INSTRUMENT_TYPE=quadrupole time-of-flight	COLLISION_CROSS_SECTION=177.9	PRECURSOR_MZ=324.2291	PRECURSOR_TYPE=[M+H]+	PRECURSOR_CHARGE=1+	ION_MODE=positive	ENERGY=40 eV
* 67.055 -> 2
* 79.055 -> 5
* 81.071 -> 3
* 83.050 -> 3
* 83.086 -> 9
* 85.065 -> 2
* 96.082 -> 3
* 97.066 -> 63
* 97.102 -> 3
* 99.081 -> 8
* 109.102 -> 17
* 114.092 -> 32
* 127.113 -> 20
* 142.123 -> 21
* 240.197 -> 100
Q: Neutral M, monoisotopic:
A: 323.2209
Q: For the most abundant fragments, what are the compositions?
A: 240.197 C14H26NO2+, 114.092 C6H12NO+, 97.066 C6H9O+
Q: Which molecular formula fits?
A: C17H29N3O3
Q: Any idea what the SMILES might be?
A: Cc1noc(C(NC(C)CC2CCOCC2)C2CCOCC2)n1
Q: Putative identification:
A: [(3-methyl-1,2,4-oxadiazol-5-yl)(oxan-4-yl)methyl][1-(oxan-4-yl)propan-2-yl]amine
